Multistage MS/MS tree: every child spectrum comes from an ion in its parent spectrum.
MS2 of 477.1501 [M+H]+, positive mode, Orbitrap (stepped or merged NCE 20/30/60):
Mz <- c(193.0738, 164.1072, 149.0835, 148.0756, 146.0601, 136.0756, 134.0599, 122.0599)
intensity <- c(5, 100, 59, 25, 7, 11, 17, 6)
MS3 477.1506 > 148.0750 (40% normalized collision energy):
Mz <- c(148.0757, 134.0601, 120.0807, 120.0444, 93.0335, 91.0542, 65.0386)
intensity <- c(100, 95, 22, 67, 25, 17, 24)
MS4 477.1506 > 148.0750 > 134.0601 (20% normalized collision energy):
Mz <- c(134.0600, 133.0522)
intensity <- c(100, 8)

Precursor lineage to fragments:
C22H25N2O10+ -(C13H15NO9)-> C9H10NO+ -(CH2)-> C8H8NO+
What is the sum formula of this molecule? C22H24N2O10. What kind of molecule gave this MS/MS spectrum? Carboxylic acids and derivatives / Tetracarboxylic acids and derivatives. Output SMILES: C(C(=O)O)N(CC(=O)O)c1ccccc1OCCOc1ccccc1N(CC(=O)O)CC(=O)O. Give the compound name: BAPTA.
